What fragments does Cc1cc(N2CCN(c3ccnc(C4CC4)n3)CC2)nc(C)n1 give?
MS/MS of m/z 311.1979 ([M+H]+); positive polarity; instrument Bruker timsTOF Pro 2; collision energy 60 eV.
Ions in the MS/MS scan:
68.050	35
80.050	17
83.061	40
92.050	51
93.046	14
94.066	86
95.061	13
107.061	24
108.068	14
109.077	68
119.061	100
121.076	70
122.084	39
123.092	34
135.092	18
150.103	48
158.072	14
159.080	13
176.119	20
188.119	63
CCS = 180.4
